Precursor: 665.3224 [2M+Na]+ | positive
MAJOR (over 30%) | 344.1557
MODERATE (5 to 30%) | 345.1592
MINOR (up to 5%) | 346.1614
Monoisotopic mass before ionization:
321.1664
MolecularFormula:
C14H22F3N3O2
What's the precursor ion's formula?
C28H44F6N6NaO4+
MS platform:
Bruker timsTOF Pro 2
Which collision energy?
40 eV
Collision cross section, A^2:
239.6
